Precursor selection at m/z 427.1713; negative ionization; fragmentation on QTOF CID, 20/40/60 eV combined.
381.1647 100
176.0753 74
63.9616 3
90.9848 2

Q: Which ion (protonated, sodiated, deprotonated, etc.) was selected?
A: [M+HCOO]-
Q: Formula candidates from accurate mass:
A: C19H27FN2O3S (+1.2 ppm), C16H28F2N2O4S (-1.8 ppm), C9H25F3N8O3S (+2.2 ppm), C15H26F3N4O2P (-3.8 ppm), C14H27F5N2O2S (+4.6 ppm); 87 CHNOPSFCl formulas within 10 ppm
Q: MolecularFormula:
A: C19H27FN2O3S
Q: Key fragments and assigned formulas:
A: 381.1647 C19H26FN2O3S-; 176.0753 C7H14NO2S-
Q: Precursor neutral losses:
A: CH2O2 (formic acid from the adduct) to 381.1647
Q: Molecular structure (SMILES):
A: Cc1cc(C(NC(=O)N2CCC(C)(C)S(=O)(=O)CC2)C2CC2)ccc1F
Q: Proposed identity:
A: N-[cyclopropyl(4-fluoro-3-methylphenyl)methyl]-7,7-dimethyl-1,1-dioxo-1lambda6,4-thiazepane-4-carboxamide
